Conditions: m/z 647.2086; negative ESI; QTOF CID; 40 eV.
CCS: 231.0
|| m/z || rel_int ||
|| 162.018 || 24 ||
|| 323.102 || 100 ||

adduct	[2M-H]-
neutral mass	324.1086
formula	C16H15F3N2O2
precursor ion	C32H29F6N4O4-
fragments	323.102 C16H14F3N2O2-
